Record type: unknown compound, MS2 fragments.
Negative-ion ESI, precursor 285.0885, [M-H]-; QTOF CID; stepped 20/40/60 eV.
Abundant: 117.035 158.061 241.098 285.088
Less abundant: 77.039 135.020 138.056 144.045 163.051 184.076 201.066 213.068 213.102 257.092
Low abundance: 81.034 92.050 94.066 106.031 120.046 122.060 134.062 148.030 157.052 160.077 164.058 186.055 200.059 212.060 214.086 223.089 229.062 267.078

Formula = C15H14N2O4
Groups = carboxylic acid, amide, benzene ring
Smiles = O=C(O)CN(C(=O)c1coc(-c2ccccc2)n1)C1CC1
